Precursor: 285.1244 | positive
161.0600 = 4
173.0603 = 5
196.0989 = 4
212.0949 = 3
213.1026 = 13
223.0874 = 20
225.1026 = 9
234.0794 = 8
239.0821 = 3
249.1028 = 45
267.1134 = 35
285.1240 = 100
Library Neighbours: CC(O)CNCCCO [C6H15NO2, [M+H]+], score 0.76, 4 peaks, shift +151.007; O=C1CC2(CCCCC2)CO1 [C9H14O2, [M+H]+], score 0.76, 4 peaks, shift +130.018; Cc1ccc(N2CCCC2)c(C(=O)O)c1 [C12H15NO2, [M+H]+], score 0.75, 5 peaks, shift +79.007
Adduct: [M+H]+
Formula: C16H16N2O3
Smiles: CC(=Cc1cccc(OCCC(=O)O)c1)c1cnccn1
Instrument: Bruker timsTOF Pro 2
Collision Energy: 20 eV
Ccs: 181.0
